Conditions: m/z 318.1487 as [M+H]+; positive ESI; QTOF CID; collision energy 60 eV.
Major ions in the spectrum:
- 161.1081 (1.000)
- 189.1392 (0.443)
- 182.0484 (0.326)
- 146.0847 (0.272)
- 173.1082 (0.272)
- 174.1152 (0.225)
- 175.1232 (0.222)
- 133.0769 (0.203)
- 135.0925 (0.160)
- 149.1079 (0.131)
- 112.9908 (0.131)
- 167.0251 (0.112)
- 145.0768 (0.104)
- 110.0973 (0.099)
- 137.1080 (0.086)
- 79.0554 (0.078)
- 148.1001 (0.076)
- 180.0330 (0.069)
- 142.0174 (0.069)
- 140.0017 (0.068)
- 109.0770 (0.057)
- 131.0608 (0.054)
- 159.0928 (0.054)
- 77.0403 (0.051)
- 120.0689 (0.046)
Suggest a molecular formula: C16H20ClN5
Structure, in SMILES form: Cn1c(C2CCCN2c2ncc(Cl)cn2)nc2c1CCCC2
